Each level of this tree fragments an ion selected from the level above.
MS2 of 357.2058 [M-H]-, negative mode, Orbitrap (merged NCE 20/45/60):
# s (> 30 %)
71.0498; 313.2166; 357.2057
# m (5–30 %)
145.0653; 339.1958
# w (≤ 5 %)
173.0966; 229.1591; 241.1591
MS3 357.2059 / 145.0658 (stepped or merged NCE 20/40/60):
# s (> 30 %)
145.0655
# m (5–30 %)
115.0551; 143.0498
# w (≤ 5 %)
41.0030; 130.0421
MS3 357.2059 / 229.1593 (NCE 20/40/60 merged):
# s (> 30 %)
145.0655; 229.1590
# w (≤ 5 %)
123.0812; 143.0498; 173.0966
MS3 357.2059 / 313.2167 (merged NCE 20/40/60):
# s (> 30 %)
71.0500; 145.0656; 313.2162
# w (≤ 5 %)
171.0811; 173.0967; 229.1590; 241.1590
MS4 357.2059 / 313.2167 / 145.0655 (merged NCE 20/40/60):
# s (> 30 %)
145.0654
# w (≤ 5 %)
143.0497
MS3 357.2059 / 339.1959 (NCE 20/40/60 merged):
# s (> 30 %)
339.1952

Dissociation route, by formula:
C22H29O4-, minus C12H20O3 gives C10H9O-
C22H29O4-, minus C6H8O3 gives C16H21O-
C22H29O4-, minus CO2 gives C21H29O2-, minus C11H20O gives C10H9O-
C22H29O4-, minus H2O gives C22H27O3-
FORMULA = C22H30O4
CLASS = Lipids and lipid-like molecules > Steroids and steroid derivatives > Androstane steroids
NAME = Canrenoic acid
SMILES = O=C1C=C2C=CC3C(CCC4(C)C3CCC4(O)CCC(=O)O)C2(C)CC1
